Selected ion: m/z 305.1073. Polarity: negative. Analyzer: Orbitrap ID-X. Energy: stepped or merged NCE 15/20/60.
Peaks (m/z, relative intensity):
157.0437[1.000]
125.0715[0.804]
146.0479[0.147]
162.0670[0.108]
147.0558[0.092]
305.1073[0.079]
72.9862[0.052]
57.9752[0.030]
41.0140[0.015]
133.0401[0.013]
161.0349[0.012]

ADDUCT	[M-H]-
FORMULA	C14H18N4O2S
SMILES	Cc1cc(C)n(NC(=S)NC(=O)CC(C)C)c(=O)c1C#N
